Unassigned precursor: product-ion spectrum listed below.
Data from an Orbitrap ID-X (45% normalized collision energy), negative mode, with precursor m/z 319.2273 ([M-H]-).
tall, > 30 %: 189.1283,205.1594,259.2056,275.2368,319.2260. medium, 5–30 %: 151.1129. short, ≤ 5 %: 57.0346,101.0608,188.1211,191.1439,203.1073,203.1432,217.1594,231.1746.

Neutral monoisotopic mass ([M-H]-): 319.2273 + 1.0073 = 320.2346 Da
Within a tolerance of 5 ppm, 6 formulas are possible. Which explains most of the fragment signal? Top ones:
C14H33N4O2P +1.4 ppm, 59%
C20H32O3 -1.8 ppm, 100%
C13H29FN6O2 +3.0 ppm, 80%
Fragment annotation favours C20H32O3, with a -1.8 ppm error and RDBE of 5.
Sub-formulas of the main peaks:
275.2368 C19H31O-, loss of carbon dioxide (CO2)
259.2056 C18H27O-, loss of acetic acid (C2H4O2)
217.1594 C15H21O-, loss of C5H10O2
205.1594 C14H21O-, loss of C6H10O2
191.1439 C13H19O-, loss of C7H12O2
189.1283 C13H17O-, loss of C7H14O2
151.1129 C10H15O-, loss of C10H16O2
Fragment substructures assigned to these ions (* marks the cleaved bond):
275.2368 *CC(C)CCC1C(C)=CC(=O)C2C(C)(C)CCCC12C
259.2056 *C(C)CCC1C(C)=CC(=O)C2C(C)(C)CCCC12C
217.1594 *CC1C(C)=CC(=O)C2C(C)(C)CCCC12C
205.1594 *C1C(C)=CC(=O)C2C(C)(C)CCCC12C
What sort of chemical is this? Diterpenoids
Answer: 6-Oxocativic acid; C20H32O3; CC1=CC(=O)C2C(C)(C)CCCC2(C)C1CCC(C)CC(=O)O
